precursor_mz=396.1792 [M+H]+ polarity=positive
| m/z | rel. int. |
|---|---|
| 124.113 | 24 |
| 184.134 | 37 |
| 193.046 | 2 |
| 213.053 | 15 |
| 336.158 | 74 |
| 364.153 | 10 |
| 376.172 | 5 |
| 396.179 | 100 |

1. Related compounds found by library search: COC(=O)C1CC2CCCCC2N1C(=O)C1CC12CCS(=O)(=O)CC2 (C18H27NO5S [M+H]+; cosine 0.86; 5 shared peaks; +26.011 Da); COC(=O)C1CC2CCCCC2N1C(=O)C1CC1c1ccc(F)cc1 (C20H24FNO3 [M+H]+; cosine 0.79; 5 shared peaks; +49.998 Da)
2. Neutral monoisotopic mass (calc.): 395.1708
3. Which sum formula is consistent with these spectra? C21H24F3NO3
4. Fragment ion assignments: 336.158 C19H21F3NO+; 184.134 C10H18NO2+; 124.113 C8H14N+
5. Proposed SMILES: COC(=O)C1CC2CCCCC2N1C(=O)C1CC1c1ccccc1C(F)(F)F
6. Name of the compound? methyl 1-{2-[2-(trifluoromethyl)phenyl]cyclopropanecarbonyl}-octahydro-1H-indole-2-carboxylate
7. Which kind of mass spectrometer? Bruker timsTOF Pro 2
8. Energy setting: 20 eV
9. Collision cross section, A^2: 185.6
